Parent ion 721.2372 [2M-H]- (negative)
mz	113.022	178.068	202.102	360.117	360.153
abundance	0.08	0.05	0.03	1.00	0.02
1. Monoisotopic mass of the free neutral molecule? 361.1238
2. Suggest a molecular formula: C18H17F2N3O3
3. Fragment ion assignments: 360.117 C18H16F2N3O3-
4. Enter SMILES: Cc1cc(=O)c(C(=O)N2CCN(C(=O)c3ccc(F)cc3F)CC2)c[nH]1
5. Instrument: Bruker timsTOF Pro 2
6. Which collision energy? stepped 20/40/60 eV
7. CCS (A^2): 242.5
